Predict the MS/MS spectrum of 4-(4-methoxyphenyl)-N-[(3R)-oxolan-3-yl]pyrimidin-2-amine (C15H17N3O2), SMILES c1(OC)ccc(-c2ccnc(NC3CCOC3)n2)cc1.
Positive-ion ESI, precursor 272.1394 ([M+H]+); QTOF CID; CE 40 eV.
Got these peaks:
159.079  28;
187.075  43;
202.098  100;
226.098  34;
229.121  87;
244.108  34;
257.116  47;
272.140  62
CCS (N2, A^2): 163.2
